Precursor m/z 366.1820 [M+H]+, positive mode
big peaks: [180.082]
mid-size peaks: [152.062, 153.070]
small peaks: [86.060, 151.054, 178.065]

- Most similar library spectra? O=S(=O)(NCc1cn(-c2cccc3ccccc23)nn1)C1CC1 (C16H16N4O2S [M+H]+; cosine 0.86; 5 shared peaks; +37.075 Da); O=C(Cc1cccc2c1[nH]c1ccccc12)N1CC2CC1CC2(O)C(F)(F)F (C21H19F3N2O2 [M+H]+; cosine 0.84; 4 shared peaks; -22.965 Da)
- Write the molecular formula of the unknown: C21H23N3O3
- The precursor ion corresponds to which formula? C21H24N3O3+
- Exercise: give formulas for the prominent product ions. 180.082 C13H10N+, 86.060 C4H8NO+
- Structural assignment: NC(=O)CC1COCCN1C(=O)CCn1c2ccccc2c2ccccc21
- Instrument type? Bruker timsTOF Pro 2
- Energy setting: 60 eV
- Collision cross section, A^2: 176.8
